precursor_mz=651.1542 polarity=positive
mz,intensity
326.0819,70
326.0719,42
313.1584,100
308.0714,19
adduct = [2M+H]+
formula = C13H15N3O5S
precursor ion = C26H31N6O10S2+
instrument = Bruker timsTOF Pro 2
collision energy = 20 eV
ccs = 226.6
